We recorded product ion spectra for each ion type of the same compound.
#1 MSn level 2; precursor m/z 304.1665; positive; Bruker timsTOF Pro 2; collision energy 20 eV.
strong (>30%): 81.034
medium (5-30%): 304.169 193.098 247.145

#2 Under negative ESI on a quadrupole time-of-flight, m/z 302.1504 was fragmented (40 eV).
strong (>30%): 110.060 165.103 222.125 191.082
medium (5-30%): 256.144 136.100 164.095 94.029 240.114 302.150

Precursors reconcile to 303.1592 from 304.1665 as [M+H]+, 303.1577 from 302.1504 as [M-H]-.
{"formula": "C16H21N3O3", "fragments": "from the [M-H]- precursor, 256.144 C15H18N3O-, 222.125 C11H16N3O2-, 191.082 C10H11N2O2-, 165.103 C9H13N2O-, 110.060 C6H8NO-", "smiles": "Cc1nc(C(C)(C)C)[nH]c(=O)c1C(=O)N(C)Cc1ccco1", "name": "2-tert-butyl-N-[(furan-2-yl)methyl]-N,4-dimethyl-6-oxo-1,6-dihydropyrimidine-5-carboxamide"}
